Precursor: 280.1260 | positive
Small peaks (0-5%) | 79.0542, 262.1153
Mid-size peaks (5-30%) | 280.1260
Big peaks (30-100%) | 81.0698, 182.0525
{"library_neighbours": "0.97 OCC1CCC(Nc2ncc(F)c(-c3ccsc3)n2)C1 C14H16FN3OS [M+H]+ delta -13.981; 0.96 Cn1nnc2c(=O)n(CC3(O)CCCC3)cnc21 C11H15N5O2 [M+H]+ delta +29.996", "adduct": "[M+H]+", "candidate_formulas": "C16H19ClFN (-1.0 ppm), C14H15F2N3O (+1.5 ppm), C9H13N9O2 (-1.8 ppm), C12H20F2NO2P (-4.5 ppm); 8 CHNOPSFCl formulas within 5 ppm", "formula": "C14H15F2N3O", "fragments": "182.0525 C8H6F2N3+; 81.0698 C6H9+; 79.0542 C6H7+", "groups": "alcohol, benzene ring, aryl fluoride", "smiles": "OC1CCC(Nc2cnc3cc(F)c(F)cc3n2)CC1", "instrument": "Orbitrap ID-X", "collision_energy": "30% (normalized)"}
